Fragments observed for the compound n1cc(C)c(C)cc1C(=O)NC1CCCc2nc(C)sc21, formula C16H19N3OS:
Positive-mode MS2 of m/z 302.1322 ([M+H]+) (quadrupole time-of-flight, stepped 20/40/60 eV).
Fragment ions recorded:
77.039:5 79.054:3 106.066:14 108.081:9 111.027:12 134.061:2 151.087:2 152.054:43 167.028:4 195.060:20 302.134:100
Ion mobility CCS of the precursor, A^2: 176.0
